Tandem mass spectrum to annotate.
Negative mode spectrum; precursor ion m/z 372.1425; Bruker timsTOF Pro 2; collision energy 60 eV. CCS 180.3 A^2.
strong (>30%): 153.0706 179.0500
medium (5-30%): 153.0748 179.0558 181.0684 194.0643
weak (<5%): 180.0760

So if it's [M-H]-, the molecule itself is 372.1425 + 1.0073 = 373.1498 Da.
Tolerance 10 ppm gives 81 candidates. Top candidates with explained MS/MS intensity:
C16H19N7O4 -0.2 ppm, 100%
C21H21F2NO3 +2.2 ppm, 100%
C11H19F4N7O3 +3.3 ppm, 100%
C21H21F2NO3 and C16H19N7O4 tie on the fragments. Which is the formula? C21H21F2NO3 (+2.2 ppm, RDBE 11).
Annotated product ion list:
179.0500 C13H7O-, loss of C8H13F2NO2
153.0706 C12H9-, loss of C9H11F2NO3
Identification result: 2'-[(4,4-difluorocyclohexyl)(methyl)carbamoyl]-[1,1'-biphenyl]-2-carboxylic acid (C21H21F2NO3) with SMILES CN(C(=O)c1ccccc1-c1ccccc1C(=O)O)C1CCC(F)(F)CC1.
